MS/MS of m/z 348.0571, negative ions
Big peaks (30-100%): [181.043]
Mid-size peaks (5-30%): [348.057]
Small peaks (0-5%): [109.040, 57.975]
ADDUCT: [M-H]-
FORMULA: C16H16ClN3O2S
SMILES: O=C(Cc1csc(NC(=O)C2CC2)n1)NCc1ccc(Cl)cc1
NAME: N-[4-({[(4-chlorophenyl)methyl]carbamoyl}methyl)-1,3-thiazol-2-yl]cyclopropanecarboxamide
INSTRUMENT: Orbitrap ID-X
COLLISION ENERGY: 30% (normalized)
